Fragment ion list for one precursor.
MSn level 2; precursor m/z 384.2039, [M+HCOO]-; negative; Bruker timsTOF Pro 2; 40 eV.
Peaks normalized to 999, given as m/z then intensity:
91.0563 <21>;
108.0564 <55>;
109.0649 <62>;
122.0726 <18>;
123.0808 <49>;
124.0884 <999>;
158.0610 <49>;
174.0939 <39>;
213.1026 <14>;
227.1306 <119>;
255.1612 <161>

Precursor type [M+HCOO]-; M(neutral) = 384.2039 - 44.9982 = 339.2057 Da.
How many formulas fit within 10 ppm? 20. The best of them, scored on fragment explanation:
C19H25N5O -0.6 ppm, 100%
C17H30N3O2P -5.5 ppm, 99%
C19H30FNOS +7.3 ppm, 99%
Best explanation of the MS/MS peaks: C19H25N5O (-0.6 ppm, RDBE 10).
Identify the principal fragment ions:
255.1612 C15H19N4-, loss of C5H7NO3
227.1306 C13H15N4-, loss of C7H11NO3
158.0610 C10H8NO-, loss of C10H18N4O2
124.0884 C6H10N3-, loss of C14H16N2O3
108.0564 C5H6N3-, loss of C15H20N2O3
Fragments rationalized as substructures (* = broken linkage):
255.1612 *C(c1ccccc1)N1CCn2c(nnc2C(C)C)C1
108.0564 *c1nnc(C(C)C)n1*
Identified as c1(C(C)C)nnc2n1CCN(C(C(=O)NC1CC1)c1ccccc1)C2 (molecular formula C19H25N5O).
Similar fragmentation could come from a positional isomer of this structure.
